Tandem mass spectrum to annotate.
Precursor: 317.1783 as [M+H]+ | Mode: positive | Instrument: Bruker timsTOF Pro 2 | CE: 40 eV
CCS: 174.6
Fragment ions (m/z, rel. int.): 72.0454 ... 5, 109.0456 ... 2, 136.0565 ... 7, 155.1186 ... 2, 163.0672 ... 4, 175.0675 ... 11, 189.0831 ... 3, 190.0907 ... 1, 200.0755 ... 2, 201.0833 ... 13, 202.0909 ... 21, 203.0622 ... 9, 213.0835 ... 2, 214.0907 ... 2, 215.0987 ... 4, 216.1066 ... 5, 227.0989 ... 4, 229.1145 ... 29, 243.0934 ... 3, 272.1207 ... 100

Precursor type [M+H]+; M(neutral) = 317.1783 - 1.0073 = 316.1710 Da.
10 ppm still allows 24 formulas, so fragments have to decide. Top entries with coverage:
C19H25ClN2 +1.3 ppm, 44%
C9H23ClF2N8 +2.5 ppm, 47%
C17H21FN4O +3.4 ppm, 98%
The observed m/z 155.1186 matches C8H15N2O+, which is contained in C17H21FN4O and absent from C9H23ClF2N8.
C17H21FN4O (+3.4 ppm, RDBE 9) gives the best fit to the product ions.
Interpreting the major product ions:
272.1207 C15H15FN3O+, loss of dimethylamine or ethylamine (C2H7N)
229.1145 C14H14FN2+, loss of C3H8N2O
216.1066 C13H13FN2+, loss of C4H9N2O
202.0909 C12H11FN2+, loss of C5H11N2O
201.0833 C12H10FN2+, loss of C5H12N2O
175.0675 C10H8FN2+, loss of C7H14N2O
72.0454 C3H6NO+, loss of C14H16FN3
Here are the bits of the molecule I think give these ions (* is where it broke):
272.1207 *C(=O)N1CCCCC1c1nc(-c2cccc(F)c2)c[nH]1
229.1145 *CCCCC(*)c1nc(-c2cccc(F)c2)c[nH]1
216.1066 *CCCC(*)c1nc(-c2cccc(F)c2)c[nH]1
202.0909 *CCC(*)c1nc(-c2cccc(F)c2)c[nH]1
Formula C17H21FN4O - structure CN(C)C(=O)N1CCCCC1c1nc(-c2cccc(F)c2)c[nH]1.
